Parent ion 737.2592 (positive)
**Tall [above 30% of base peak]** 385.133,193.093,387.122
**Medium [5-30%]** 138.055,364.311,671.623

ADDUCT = [2M+Na]+
FORMULA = C18H20ClN5O
INSTRUMENT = Bruker timsTOF Pro 2
COLLISION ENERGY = 60 eV
CCS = 248.4
